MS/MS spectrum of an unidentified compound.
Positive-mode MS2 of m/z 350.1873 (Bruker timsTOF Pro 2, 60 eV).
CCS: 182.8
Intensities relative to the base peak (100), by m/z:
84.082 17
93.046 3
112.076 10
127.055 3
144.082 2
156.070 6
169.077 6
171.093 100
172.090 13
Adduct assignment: [M+H]+. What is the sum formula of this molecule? C21H23N3O2. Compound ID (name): 1-cyclopropanecarbonyl-N-(3-phenylpyridin-4-yl)piperidine-3-carboxamide. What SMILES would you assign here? O=C(Nc1ccncc1-c1ccccc1)C1CCCN(C(=O)C2CC2)C1.
